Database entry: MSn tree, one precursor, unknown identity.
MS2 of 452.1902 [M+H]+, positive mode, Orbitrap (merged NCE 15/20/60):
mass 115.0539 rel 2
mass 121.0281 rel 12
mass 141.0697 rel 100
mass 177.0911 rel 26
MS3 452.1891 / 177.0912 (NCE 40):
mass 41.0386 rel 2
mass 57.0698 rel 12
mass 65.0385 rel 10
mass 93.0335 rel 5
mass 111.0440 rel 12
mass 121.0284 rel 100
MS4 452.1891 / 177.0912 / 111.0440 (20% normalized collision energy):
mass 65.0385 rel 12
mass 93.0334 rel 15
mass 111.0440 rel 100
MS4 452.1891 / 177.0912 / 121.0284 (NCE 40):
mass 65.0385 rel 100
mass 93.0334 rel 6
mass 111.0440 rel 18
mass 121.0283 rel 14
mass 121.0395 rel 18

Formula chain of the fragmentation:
C26H30NO4S+, minus C15H17NO2S gives C11H13O2+, minus C4H8 gives C7H5O2+
{"formula": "C26H29NO4S", "smiles": "C1C(N(Cc2cccc3ccccc23)C(=O)c2ccc(OCC(C)C)cc2)CCS1(=O)=O"}
